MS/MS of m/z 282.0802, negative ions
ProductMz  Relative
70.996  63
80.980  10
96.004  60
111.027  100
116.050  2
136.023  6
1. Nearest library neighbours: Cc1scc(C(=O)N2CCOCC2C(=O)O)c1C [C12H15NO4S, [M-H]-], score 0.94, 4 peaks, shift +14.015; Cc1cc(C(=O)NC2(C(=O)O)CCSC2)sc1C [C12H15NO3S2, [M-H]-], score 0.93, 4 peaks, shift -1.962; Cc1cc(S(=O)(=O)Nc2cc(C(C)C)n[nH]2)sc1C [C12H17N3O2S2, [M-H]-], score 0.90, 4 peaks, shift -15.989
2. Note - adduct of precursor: [M-H]-
3. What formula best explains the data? C13H17NO4S
4. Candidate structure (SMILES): Cc1scc(C(=O)N2CCOCC2CC(=O)O)c1C
5. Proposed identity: 2-[4-(4,5-dimethylthiophene-3-carbonyl)morpholin-3-yl]acetic acid
6. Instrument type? Bruker timsTOF Pro 2
7. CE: 60 eV
8. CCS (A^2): 168.2
